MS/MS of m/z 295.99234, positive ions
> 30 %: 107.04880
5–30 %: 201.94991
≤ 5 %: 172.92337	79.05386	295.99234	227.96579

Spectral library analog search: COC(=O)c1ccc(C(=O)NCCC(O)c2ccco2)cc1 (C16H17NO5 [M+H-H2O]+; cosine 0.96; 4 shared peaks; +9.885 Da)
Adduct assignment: [M+H-H2O]+
So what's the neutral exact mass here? 312.9950
Q: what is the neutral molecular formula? C12H12BrNO4
Product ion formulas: 201.94991 C6H5BrNO2+; 172.92337 C5H2BrO2+; 107.04880 C7H7O+
Canonical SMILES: O=C(NCCC(O)c1ccco1)c1ccc(Br)o1
Instrument: Orbitrap ID-X
Energy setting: NCE 15%
